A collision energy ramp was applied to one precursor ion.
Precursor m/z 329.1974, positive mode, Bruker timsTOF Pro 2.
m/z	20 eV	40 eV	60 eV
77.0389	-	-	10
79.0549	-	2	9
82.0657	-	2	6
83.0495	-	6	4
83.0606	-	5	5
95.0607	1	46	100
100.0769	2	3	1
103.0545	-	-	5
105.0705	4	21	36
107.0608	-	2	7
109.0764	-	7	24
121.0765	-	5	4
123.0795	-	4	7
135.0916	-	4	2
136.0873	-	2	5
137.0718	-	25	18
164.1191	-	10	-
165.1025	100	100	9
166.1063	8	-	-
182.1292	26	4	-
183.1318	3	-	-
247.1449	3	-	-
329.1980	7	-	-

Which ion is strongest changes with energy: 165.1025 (C9H13N2O+) at the low end, 95.0607 (C5H7N2+) at the high end.
{"adduct": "[M+H]+", "fragments": "182.1292 C9H16N3O+; 165.1025 C9H13N2O+; 164.1191 C9H14N3+; 137.0718 C7H9N2O+; 109.0764 C6H9N2+; 105.0705 C8H9+; 95.0607 C5H7N2+", "formula": "C18H24N4O2", "smiles": "c1cccc(CNC(=O)NC2CCCOC2c2cnn(C)c2)c1C", "name": "1-[(2R,3S)-2-(1-methyl-1H-pyrazol-4-yl)oxan-3-yl]-3-[(2-methylphenyl)methyl]urea"}
